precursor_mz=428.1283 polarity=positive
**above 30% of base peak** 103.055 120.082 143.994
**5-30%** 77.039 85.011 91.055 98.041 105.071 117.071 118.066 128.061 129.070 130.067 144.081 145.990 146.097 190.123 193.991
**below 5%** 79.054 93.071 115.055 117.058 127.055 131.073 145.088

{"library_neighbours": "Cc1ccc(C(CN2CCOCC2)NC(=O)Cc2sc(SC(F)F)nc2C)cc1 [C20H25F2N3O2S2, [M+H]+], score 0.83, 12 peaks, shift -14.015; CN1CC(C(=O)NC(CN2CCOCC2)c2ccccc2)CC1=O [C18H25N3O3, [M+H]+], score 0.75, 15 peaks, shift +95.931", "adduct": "[M+H]+", "neutral_mass": "427.1200", "candidate_formulas": "C19H23F2N3O2S2 (+2.5 ppm), C22H22NO6P (+6.0 ppm), C18H29Cl2FNO3P (-8.4 ppm), C12H24ClF2N3O9 (+9.6 ppm); 219 CHNOPSFCl formulas within 10 ppm", "formula": "C19H23F2N3O2S2", "fragments": "193.991 C6H6F2NS2+; 190.123 C12H16NO+; 129.070 C10H9+; 118.066 C8H8N+; 77.039 C6H5+", "diagnostic_ions": "77.039 = phenyl", "smiles": "Cc1nc(SC(F)F)sc1CC(=O)NC(CN1CCOCC1)c1ccccc1", "instrument": "Bruker timsTOF Pro 2", "collision_energy": "60 eV", "ccs": "196.8"}
